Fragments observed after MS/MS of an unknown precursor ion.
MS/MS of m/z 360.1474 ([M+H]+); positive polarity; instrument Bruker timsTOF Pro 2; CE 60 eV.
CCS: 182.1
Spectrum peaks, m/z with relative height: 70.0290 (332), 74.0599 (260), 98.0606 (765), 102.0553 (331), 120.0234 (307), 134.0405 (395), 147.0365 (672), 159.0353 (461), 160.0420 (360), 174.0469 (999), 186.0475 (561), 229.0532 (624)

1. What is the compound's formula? C17H18FN5O3
2. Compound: N-[1-(2-cyano-3-fluorophenyl)-1H-pyrazol-3-yl]-2-(methoxymethyl)morpholine-4-carboxamide
3. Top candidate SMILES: COCC1CN(C(=O)Nc2ccn(-c3cccc(F)c3C#N)n2)CCO1
